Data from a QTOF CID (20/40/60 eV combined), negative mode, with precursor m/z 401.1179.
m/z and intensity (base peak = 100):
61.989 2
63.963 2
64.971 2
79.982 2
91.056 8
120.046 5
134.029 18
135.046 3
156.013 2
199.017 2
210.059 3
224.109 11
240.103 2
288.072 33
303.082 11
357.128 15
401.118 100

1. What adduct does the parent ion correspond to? [M-H]-
2. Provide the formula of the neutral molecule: C20H22N2O5S
3. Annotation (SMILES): O=C(O)c1ccc(CCNC(=O)c2cccc(S(=O)(=O)N3CCCC3)c2)cc1
